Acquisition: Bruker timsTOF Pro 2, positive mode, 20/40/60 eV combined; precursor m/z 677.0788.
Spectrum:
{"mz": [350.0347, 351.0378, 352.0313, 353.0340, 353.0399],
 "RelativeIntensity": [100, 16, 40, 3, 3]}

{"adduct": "[2M+Na]+", "formula": "C13H14ClN3O3S", "rdbe": "8"}
